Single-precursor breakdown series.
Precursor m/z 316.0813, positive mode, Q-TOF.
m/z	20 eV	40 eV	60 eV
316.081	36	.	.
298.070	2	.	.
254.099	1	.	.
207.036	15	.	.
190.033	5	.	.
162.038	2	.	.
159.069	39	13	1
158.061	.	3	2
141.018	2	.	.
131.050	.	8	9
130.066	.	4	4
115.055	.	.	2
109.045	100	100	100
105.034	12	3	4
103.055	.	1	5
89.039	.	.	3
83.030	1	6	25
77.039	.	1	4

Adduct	[M+H]+
Fragments	207.036 C10H9NO2S+; 109.045 C7H6F+
Formula	C17H14FNO2S
Smiles	c1(F)cccc(CS(=O)Cc2cc(-c3ccccc3)on2)c1
